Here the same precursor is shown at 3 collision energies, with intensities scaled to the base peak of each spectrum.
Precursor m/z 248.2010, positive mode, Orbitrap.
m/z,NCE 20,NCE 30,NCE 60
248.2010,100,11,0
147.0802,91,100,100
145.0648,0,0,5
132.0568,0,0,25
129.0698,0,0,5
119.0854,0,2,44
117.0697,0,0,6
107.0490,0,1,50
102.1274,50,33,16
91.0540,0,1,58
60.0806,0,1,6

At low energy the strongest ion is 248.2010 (C16H26NO+), but at high energy 147.0802 (C10H11O+) outgrows it.
1. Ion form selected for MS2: [M+H]+
2. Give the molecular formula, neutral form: C16H25NO
3. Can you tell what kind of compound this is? Benzenoids > Tetralins
4. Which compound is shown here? 8-OH-Dpat
5. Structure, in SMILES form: c12c(O)cccc1CCC(N(CCC)CCC)C2
